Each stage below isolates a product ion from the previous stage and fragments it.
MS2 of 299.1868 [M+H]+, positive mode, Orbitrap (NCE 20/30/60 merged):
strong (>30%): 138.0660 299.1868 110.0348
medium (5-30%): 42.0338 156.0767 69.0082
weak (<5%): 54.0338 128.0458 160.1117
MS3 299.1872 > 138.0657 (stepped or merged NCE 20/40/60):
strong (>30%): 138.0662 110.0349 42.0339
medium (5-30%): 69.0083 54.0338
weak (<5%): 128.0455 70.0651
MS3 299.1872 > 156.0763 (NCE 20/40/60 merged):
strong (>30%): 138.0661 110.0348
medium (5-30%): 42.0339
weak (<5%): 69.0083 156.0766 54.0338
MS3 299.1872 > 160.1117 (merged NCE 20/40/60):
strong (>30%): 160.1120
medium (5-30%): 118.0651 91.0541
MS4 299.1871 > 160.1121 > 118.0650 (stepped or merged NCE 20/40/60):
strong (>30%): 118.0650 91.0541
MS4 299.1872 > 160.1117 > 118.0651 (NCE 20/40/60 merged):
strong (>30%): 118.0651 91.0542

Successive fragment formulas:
C17H23N4O+ -(C11H15N)-> C6H8N3O+
C17H23N4O+ -(C6H9N3O)-> C11H14N+ -(C3H6)-> C8H8N+
C17H23N4O+ -(C6H9N3O)-> C11H14N+ -(C3H6)-> C8H8N+
Question: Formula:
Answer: C17H22N4O
Question: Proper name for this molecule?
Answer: 1-(2-ethyl-5-methyl-2H-1,2,3-triazole-4-carbonyl)-1,2,3,4,5,6-hexahydro-1-benzazocine
Question: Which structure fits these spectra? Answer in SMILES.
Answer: CCn1nc(C)c(C(=O)N2CCCCCc3ccccc32)n1
